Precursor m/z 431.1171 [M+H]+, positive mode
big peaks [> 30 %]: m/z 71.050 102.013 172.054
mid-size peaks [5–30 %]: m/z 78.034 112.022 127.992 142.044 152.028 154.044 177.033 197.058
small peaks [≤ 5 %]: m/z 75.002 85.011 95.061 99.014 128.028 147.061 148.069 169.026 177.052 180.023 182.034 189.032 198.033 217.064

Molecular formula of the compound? C18H18F4N4O2S. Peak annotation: 172.054 C6H10N3OS+, 154.044 C6H8N3S+, 152.028 C6H6N3S+, 102.013 C2H4N3S+, 71.050 C4H7O+. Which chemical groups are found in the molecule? urea, benzene ring, trifluoromethyl, aryl fluoride. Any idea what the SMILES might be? O=C(NCC1(c2cc(F)cc(C(F)(F)F)c2)CC1)Nc1nnc(C2CCCO2)s1. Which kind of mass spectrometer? Bruker timsTOF Pro 2. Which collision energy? 60 eV. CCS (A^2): 192.3.
